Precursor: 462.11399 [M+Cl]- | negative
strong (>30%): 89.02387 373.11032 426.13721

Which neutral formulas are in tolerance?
C24H18FN5O2 (+0.3 ppm), C15H30Cl2F3N3OS (+1.7 ppm), C20H26FNO6S (-4.4 ppm); 93 CHNOPSFCl formulas within 5 ppm
Formula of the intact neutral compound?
C24H18FN5O2
Looking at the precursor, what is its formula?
C24H18ClFN5O2-
Compound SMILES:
N#CCCn1cc(C(=O)Nc2ccc(F)c(C(N)=O)c2)c(-c2cccc3ccccc23)n1
MS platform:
Orbitrap ID-X
Collision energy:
20% (normalized)
